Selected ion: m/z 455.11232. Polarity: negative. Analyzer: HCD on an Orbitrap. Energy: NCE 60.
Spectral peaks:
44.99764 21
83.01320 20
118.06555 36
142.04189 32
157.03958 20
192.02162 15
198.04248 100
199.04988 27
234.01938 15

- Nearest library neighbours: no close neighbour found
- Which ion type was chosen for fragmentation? [M+HCOO]-
- What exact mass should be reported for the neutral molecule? 410.1146
- What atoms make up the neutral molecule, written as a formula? C21H19ClN4O3
- Label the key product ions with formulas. 192.02162 C10H7ClNO-; 118.06555 C8H8N-
- Inferred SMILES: CC(=O)Nc1cccc(C(C)=NNC(=O)c2c(-c3ccccc3Cl)noc2C)c1
